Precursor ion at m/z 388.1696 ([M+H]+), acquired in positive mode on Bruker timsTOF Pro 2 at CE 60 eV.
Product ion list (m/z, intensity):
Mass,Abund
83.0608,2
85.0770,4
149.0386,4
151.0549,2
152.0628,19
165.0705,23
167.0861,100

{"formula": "C20H25N3O3S", "fragments": "167.0861 C13H11+, 165.0705 C13H9+, 152.0628 C12H8+, 85.0770 C4H9N2+", "smiles": "CN(C)S(=O)(=O)N1CCN(C(=O)Cc2ccc(-c3ccccc3)cc2)CC1"}
